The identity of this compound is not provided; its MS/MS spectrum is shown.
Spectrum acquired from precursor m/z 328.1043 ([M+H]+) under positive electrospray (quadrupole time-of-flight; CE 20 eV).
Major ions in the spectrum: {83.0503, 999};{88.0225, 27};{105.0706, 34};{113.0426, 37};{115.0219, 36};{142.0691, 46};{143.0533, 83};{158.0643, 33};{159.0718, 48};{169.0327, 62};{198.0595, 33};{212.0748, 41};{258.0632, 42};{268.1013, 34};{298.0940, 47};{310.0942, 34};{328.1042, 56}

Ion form [M+H]+; neutral M computed as 328.1043 - 1.0073 = 327.0970.
We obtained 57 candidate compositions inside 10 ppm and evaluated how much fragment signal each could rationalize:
C13H15F2N5OS +1.5 ppm, 39%
C15H21NO3S2 +2.3 ppm, 39%
C9H22N5O2PS2 +5.4 ppm, 39%
Parsimony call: C15H21NO3S2 (+2.3 ppm, RDBE 6) beats C13H15F2N5OS, which covers the fragments equally but needs more heteroatom kinds.
Peak-by-peak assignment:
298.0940 C14H20NO2S2+, loss of formaldehyde (CH2O)
169.0327 C8H9O2S+, loss of C7H13NOS
159.0718 C7H13NOS+, loss of C8H9O2S
143.0533 C7H11OS+, loss of C8H11NO2S
83.0503 C5H7O+, loss of C10H15NO2S2
Possible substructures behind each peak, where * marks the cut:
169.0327 *S(=O)(=O)c1cccc(CC)c1
159.0718 *N1CCSC2COCCC21
143.0533 *CCSC1COCCC1*
83.0503 *C1CCOCC1*
The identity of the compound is CCc1cccc(S(=O)(=O)N2CCSC3COCCC32)c1, formula C15H21NO3S2.
